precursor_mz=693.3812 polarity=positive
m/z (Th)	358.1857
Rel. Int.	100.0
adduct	[2M+Na]+
neutral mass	335.1957
formula	C16H25N5O3
fragments	358.1857 C16H25N5NaO3+
instrument	Bruker timsTOF Pro 2
collision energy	20 eV
ccs	262.9
